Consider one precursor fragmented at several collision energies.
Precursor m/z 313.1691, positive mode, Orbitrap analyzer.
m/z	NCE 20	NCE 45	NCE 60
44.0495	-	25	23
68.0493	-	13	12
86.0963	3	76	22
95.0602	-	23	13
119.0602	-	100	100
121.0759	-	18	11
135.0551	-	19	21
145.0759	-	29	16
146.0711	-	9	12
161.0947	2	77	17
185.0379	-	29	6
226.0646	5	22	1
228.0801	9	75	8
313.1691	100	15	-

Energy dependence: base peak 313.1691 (C14H25N4O2S+) at low CE -> 119.0602 (C7H7N2+) at high CE.
Adduct: [M+H]+
Fragments: 228.0801 C9H14N3O2S+, 226.0646 C9H12N3O2S+, 185.0379 C7H9N2O2S+, 161.0947 C9H11N3+, 145.0759 C9H9N2+, 121.0759 C7H9N2+, 119.0602 C7H7N2+, 86.0963 C5H12N+
Formula: C14H24N4O2S
Smiles: CCNS(=O)(=O)c1cccnc1N1CCN(C(C)C)CC1
